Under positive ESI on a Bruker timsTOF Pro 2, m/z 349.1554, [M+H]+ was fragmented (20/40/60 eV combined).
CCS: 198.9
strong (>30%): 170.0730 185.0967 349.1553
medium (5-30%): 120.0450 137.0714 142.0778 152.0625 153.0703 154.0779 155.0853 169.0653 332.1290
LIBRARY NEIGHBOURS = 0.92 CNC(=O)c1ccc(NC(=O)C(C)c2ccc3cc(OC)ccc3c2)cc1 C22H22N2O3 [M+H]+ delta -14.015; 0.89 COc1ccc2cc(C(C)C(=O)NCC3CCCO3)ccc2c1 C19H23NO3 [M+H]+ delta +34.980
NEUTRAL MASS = 348.1474
FORMULA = C21H20N2O3
PRECURSOR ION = C21H21N2O3+
SMILES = COc1ccc2cc(C(C)C(=O)Nc3ccc(C(N)=O)cc3)ccc2c1
NAME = 4-[2-(6-methoxynaphthalen-2-yl)propanamido]benzamide
